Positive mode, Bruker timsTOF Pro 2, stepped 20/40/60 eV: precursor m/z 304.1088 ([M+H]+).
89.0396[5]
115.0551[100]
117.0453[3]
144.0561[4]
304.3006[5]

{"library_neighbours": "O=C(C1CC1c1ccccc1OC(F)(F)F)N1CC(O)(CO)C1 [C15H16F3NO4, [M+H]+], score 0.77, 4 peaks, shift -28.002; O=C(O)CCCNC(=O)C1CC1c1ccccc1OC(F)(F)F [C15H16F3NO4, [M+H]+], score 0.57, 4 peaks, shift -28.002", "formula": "C18H13N3O2", "rdbe": "14", "smiles": "O=C(OCC#Cc1ccccc1)c1cccc(-n2cccn2)n1"}
